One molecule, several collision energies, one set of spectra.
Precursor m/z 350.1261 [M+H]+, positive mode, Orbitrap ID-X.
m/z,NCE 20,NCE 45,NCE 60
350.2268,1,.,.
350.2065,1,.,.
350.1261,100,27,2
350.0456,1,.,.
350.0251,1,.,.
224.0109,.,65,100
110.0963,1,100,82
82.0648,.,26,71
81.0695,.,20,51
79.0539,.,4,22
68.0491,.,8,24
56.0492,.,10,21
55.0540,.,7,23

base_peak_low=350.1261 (C17H21ClN3O3+); base_peak_high=224.0109 (C10H7ClNO3+)
- Note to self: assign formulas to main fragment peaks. 224.0109 C10H7ClNO3+; 110.0963 C7H12N+; 82.0648 C5H8N+; 81.0695 C6H9+; 79.0539 C6H7+; 68.0491 C4H6N+; 56.0492 C3H6N+; 55.0540 C4H7+
- Based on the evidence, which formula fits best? C17H20ClN3O3
- What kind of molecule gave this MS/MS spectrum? Benzoxazines / Benzoxazinones
- Compound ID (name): Azasetron
- Structure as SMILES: CN1C(=O)COc2c(C(=O)NC3CN4CCC3CC4)cc(Cl)cc21
